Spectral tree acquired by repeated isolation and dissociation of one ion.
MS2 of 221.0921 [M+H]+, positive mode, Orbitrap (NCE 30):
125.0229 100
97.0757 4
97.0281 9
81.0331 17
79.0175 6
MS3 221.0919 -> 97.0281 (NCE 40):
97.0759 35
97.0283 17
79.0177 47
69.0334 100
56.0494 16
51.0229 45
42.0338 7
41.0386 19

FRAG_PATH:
C11H13N2O3+ -(C6H8N2O)-> C5H5O2+
- Determine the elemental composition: C11H12N2O3
- What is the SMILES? Cc1cc(C)n(Cc2ccc(C(=O)O)o2)n1
